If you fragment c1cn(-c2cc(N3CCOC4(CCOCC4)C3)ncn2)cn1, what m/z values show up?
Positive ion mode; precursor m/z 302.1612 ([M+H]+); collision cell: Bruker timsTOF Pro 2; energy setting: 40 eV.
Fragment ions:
m/z	интенсивность
302.1619	999
272.1513	60
206.1041	79
188.0936	130
177.1028	32
174.0781	27
147.0671	42
111.0559	35
97.0655	29
69.0454	40
